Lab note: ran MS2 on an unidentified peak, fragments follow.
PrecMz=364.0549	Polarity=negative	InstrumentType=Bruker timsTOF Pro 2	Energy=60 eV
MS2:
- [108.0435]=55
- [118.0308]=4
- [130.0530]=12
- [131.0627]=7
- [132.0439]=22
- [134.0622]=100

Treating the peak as [M-H]- leaves a neutral of 364.0549 + 1.0073 = 365.0622 Da.
139 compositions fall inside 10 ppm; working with C14H15N5O3S2 (+1.5 ppm; RDBE 10).
Candidate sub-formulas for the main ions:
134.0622 C8H8NO-, loss of C6H6N4O2S2
132.0439 C8H6NO-, loss of C6H8N4O2S2
131.0627 C8H7N2-, loss of C6H7N3O3S2
118.0308 C7H4NO-, loss of C7H10N4O2S2
108.0435 C6H6NO-, loss of C8H8N4O2S2
Parts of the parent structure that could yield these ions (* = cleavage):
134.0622 *C1CN(*)c2ccccc2O1
132.0439 *C1CN(*)c2ccccc2O1
Thus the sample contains 4-{2-[(5-amino-1,3,4-thiadiazol-2-yl)sulfanyl]acetyl}-N-methyl-3,4-dihydro-2H-1,4-benzoxazine-2-carboxamide (C14H15N5O3S2), drawn as CNC(=O)C1CN(C(=O)CSc2nnc(N)s2)c2ccccc2O1.
